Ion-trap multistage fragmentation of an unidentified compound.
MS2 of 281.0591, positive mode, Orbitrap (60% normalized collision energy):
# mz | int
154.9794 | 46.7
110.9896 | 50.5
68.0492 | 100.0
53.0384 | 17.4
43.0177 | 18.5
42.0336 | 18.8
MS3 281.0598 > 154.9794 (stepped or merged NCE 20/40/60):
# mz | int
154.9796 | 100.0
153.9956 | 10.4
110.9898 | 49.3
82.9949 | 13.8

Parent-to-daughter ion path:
C12H13N2O4S+ -(C6H10N2O)-> C6H3O3S+
adduct	[M+H]+
formula	C12H12N2O4S
smiles	Cc1noc(C)c1CNC(=O)c1ccc(C(=O)O)s1
